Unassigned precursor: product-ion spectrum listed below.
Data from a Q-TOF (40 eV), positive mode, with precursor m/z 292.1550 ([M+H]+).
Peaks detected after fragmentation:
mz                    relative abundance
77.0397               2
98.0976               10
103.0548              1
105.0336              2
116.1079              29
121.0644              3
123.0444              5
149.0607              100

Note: [M+H]+ assumed; M = 292.1550 - 1.0073 = 291.1477 Da.
17 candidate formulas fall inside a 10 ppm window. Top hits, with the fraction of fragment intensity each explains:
C16H21NO4 +2.3 ppm, 100%
C14H18FN5O -6.2 ppm, 100%
C7H20F3N7S +8.3 ppm, 78%
Tied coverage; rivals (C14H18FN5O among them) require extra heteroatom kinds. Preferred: C16H21NO4, +2.3 ppm, RDBE 7.
Fragment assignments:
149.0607 C9H9O2+, loss of C7H13NO2
123.0444 C7H7O2+, loss of C9H15NO2
121.0644 C8H9O+, loss of C8H13NO3
116.1079 C6H14NO+, loss of C10H8O3
98.0976 C6H12N+, loss of C10H10O4
Explained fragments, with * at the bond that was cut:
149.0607 *Cc1ccc2c(c1)OCCO2
116.1079 *N1CCC(CO)CC1
98.0976 *CC1CCN(*)CC1
Our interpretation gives 2-(2,3-dihydro-1,4-benzodioxin-6-yl)-1-[4-(hydroxymethyl)piperidin-1-yl]ethan-1-one (C16H21NO4): O=C(Cc1ccc2c(c1)OCCO2)N1CCC(CO)CC1
